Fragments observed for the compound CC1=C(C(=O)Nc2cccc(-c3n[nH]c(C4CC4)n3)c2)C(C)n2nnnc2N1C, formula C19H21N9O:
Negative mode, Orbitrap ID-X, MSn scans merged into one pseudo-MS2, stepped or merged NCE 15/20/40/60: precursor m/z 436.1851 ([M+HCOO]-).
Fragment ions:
(42.0096, 19) (134.0611, 6) (164.0940, 98) (190.0733, 8) (199.0987, 7) (225.0779, 11) (291.1251, 3) (390.1794, 100)
